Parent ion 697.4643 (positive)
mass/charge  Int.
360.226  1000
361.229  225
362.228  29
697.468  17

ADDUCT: [2M+Na]+
FORMULA: C18H31N3O3
FRAGMENTS: 360.226 C18H31N3NaO3+
INSTRUMENT: Bruker timsTOF Pro 2
COLLISION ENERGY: 20 eV
CCS: 260.8
